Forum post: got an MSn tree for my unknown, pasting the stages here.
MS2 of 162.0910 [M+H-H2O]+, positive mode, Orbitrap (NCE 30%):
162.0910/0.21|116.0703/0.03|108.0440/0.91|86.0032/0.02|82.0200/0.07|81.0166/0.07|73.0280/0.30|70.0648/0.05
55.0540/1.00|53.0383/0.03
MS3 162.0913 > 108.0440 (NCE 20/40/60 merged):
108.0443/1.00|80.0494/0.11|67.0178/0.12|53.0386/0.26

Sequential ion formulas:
C10H12NO+ -(C4H6)-> C6H6NO+
{"formula": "C10H13NO2", "smiles": "Cc1c(C(=O)O)ccn1CC1CC1"}
